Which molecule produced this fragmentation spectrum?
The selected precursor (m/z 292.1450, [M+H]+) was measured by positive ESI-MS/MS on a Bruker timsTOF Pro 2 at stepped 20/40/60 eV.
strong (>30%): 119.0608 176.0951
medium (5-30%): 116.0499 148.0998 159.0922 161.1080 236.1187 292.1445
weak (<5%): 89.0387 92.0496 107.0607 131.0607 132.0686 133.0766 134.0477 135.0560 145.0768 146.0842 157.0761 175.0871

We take [M+H]+, so the intact neutral weighs 292.1450 - 1.0073 = 291.1377 Da.
My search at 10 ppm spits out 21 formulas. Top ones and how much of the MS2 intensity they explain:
C18H17N3O +1.9 ppm, 99%
C15H18FN3O2 -2.0 ppm, 90%
C8H15F2N9O +3.3 ppm, 95%
The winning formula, C18H17N3O, shows a +1.9 ppm deviation and RDBE 12.
Going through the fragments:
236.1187 C15H14N3+, loss of C3H4O
176.0951 C10H12N2O+, loss of C8H6N
148.0998 C9H12N2+, loss of C9H6NO
119.0608 C7H7N2+, loss of C11H11NO
116.0499 C8H6N+, loss of C10H12N2O
Assigned: 3-[(3-methyl-4-oxo-2,3,4,5-tetrahydro-1H-1,5-benzodiazepin-1-yl)methyl]benzonitrile / C18H17N3O / c12ccccc1N(Cc1cccc(C#N)c1)CC(C)C(=O)N2
